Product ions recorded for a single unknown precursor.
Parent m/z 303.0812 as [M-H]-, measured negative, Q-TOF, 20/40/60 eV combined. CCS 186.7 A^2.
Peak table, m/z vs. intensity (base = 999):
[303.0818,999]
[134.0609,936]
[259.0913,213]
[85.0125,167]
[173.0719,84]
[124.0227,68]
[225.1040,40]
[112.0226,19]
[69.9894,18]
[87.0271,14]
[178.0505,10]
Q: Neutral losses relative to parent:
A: CO2 (carbon dioxide) to 259.0913
Q: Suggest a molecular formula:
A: C15H16N2O3S
Q: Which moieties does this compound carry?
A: carboxylic acid, amide, benzene ring, thiazole
Q: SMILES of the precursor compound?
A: Cc1cc(C(=O)O)cc(C(=O)NCc2nc(C)c(C)s2)c1
